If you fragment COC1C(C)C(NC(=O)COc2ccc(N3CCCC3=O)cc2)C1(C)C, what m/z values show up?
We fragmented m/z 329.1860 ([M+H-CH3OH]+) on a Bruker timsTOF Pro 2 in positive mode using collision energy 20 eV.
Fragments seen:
```text
95.086: 53% C7H11+
112.113: 27% C7H14N+
178.087: 21% C10H12NO2+
190.087: 31% C11H12NO2+
235.108: 100% C12H15N2O3+
329.187: 66% C19H25N2O3+
```
CCS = 189.4
